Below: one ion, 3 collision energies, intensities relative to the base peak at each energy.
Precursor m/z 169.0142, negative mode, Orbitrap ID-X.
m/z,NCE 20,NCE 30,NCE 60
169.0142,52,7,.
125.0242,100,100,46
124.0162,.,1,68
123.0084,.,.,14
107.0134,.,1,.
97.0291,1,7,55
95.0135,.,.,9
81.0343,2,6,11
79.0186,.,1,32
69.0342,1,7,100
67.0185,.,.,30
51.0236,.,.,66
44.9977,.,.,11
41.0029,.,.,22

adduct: [M-H]-
fragments: 125.0242 C6H5O3-, 124.0162 C6H4O3-, 123.0084 C6H3O3-, 97.0291 C5H5O2-, 81.0343 C5H5O-, 79.0186 C5H3O-, 44.9977 CHO2-
formula: C7H6O5
smiles: O=C(O)c1cc(O)c(O)c(O)c1
name: Gallic acid
